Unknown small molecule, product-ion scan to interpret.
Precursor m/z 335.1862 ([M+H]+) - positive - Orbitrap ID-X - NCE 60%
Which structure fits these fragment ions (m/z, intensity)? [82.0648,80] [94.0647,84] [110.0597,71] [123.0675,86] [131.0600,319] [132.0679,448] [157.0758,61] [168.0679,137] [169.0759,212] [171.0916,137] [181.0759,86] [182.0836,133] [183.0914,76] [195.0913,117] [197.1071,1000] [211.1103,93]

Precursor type [M+H]+; M(neutral) = 335.1862 - 1.0073 = 334.1789 Da.
Neutral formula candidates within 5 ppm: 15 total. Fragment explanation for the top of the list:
C10H20F2N10O -0.1 ppm, 88%
C20H22N4O -1.3 ppm, 100%
C13H19FN10 +3.3 ppm, 95%
C17H23FN4O2 -4.7 ppm, 94%
Result: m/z 110.0597 explained (C6H8NO+, C20H22N4O); not explained (C13H19FN10).
Highest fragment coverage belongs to C20H22N4O, which deviates by -1.3 ppm and has RDBE 12.
The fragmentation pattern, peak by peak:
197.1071 C13H13N2+, loss of C7H10N2O
182.0836 C12H10N2+, loss of C8H13N2O
171.0916 C11H11N2+, loss of C9H12N2O
169.0759 C11H9N2+, loss of C9H14N2O
168.0679 C11H8N2+, loss of C9H15N2O
132.0679 C8H8N2+, loss of C12H15N2O
131.0600 C8H7N2+, loss of C12H16N2O
Pieces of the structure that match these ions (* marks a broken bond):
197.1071 *CCC(CC*)c1ccc2cccnc2n1
131.0600 *c1ccc2cccnc2n1
Everything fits 1-methyl-4-{[4-(1,8-naphthyridin-2-yl)piperidin-1-yl]methyl}-1,2-dihydropyridin-2-one, C20H22N4O, SMILES c1cnc2nc(C3CCN(Cc4ccn(C)c(=O)c4)CC3)ccc2c1.
